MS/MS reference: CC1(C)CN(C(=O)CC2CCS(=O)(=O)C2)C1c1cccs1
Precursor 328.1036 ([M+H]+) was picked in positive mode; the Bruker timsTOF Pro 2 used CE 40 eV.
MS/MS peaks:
m/z 67.055 (I=3) "C5H7+"
m/z 69.070 (I=2) "C5H9+"
m/z 97.011 (I=12) "C5H5S+"
m/z 111.027 (I=21)
m/z 117.071 (I=3)
m/z 133.032 (I=73) "C5H9O2S+"
m/z 139.058 (I=8) "C8H11S+"
m/z 151.058 (I=25) "C9H11S+"
m/z 161.027 (I=100) "C6H9O3S+"
